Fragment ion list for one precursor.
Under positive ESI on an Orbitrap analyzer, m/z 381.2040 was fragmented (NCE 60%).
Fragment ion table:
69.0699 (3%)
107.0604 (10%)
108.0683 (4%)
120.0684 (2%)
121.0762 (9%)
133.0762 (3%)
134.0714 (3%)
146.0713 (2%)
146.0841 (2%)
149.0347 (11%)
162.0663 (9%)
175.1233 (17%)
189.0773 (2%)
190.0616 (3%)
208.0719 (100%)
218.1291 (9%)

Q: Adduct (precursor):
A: [M+H]+
Q: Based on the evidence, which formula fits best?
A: C20H24N6O2
Q: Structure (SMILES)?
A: Cn1cc(C(=O)NCC2CCN(c3ccncc3)CC2)c(=O)c2cnn(C)c21
